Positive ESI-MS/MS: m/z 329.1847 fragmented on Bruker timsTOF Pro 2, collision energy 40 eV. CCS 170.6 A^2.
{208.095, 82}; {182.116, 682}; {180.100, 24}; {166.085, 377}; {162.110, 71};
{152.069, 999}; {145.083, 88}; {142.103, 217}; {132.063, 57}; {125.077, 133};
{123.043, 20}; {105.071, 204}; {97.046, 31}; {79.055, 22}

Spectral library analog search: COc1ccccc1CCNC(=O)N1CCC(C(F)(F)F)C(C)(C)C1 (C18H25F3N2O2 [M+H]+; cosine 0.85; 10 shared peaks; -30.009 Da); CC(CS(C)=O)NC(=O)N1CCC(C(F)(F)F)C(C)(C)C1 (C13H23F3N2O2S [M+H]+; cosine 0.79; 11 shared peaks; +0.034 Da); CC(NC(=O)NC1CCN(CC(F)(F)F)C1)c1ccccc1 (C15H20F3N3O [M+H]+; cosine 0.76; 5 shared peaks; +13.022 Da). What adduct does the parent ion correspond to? [M+H]+. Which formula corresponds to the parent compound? C17H23F3N2O. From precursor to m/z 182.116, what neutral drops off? C9H9NO. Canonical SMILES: FC(F)(F)C1CCN(C(=O)NCCc2ccccc2)CC1(C)C. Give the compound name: 3,3-dimethyl-N-(2-phenylethyl)-4-(trifluoromethyl)piperidine-1-carboxamide.
